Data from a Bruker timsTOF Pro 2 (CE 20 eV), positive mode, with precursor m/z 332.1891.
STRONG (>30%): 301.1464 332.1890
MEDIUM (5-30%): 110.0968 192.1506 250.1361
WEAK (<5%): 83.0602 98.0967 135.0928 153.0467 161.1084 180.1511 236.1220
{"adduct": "[M+H]+", "formula": "C17H22FN5O", "smiles": "CN1CCCC(CNC(=O)c2ccncc2F)C1c1ccnn1C"}
